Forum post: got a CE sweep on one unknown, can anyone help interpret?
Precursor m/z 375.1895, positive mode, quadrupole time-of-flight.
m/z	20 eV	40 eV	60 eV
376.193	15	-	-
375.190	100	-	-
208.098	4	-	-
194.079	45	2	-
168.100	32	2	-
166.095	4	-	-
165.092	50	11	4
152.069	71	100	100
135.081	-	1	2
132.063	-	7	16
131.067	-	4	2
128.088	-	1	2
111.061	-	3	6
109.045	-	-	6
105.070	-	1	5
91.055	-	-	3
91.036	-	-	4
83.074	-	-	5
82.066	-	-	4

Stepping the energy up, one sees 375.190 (C18H26F3N2O3+) lose its lead to 152.069 (C6H9F3N+).
Q: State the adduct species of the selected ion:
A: [M+H]+
Q: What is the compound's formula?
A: C18H25F3N2O3
Q: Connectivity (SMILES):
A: COc1ccc(CCNC(=O)N2CCC(C(F)(F)F)C2(C)C)c(OC)c1
Q: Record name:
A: N-[2-(2,4-dimethoxyphenyl)ethyl]-2,2-dimethyl-3-(trifluoromethyl)pyrrolidine-1-carboxamide
